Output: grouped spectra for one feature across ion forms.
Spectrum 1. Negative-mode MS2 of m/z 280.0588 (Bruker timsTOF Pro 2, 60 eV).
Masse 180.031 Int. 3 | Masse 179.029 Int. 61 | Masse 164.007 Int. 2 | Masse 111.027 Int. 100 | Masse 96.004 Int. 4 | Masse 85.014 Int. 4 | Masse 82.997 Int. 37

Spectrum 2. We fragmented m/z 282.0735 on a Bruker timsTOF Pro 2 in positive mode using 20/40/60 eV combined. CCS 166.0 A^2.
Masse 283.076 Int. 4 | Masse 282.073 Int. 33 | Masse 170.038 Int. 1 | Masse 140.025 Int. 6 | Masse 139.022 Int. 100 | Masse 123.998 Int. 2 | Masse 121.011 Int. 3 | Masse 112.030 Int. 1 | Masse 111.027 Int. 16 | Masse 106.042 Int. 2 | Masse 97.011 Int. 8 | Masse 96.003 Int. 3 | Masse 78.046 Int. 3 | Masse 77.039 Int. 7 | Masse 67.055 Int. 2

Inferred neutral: 281.0661 from 280.0588 as [M-H]-, 281.0662 from 282.0735 as [M+H]+
What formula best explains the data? C12H15N3OS2. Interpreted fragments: from the [M-H]- precursor, 111.027 C6H7S-; 96.004 C5H4S-; 85.014 C4H5S-; 82.997 C4H3S-. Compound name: 3-ethyl-N-[5-(propan-2-yl)-1,3,4-thiadiazol-2-yl]thiophene-2-carboxamide. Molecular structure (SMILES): CCc1ccsc1C(=O)Nc1nnc(C(C)C)s1.
